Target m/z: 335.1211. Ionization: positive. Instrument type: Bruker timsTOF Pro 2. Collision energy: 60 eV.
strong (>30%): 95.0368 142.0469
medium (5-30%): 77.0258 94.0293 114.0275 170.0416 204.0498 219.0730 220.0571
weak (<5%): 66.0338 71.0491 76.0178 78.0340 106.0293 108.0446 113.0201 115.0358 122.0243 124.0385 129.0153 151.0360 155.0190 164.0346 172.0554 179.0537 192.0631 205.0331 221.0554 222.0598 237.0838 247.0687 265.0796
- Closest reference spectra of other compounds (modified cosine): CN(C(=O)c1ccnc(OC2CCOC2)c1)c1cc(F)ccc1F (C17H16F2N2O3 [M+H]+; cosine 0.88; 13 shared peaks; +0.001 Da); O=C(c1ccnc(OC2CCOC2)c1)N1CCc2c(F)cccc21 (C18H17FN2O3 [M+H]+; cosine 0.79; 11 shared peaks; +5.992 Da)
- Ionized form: [M+H]+
- What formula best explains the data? C17H16F2N2O3
- MS2 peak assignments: 222.0598 C11H8F2N2O+; 219.0730 C12H9F2N2+; 204.0498 C11H6F2N2+; 170.0416 C8H6F2NO+; 142.0469 C7H6F2N+; 114.0275 C6H4F2+; 95.0368 C5H5NO+; 77.0258 C5H3N+
- Top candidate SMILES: CN(C(=O)c1ccnc(OC2CCOC2)c1)c1ccc(F)c(F)c1
